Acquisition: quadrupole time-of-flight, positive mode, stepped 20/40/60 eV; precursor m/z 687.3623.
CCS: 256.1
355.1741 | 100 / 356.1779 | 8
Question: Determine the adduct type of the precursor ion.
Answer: [2M+Na]+
Question: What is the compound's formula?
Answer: C17H24N4O3
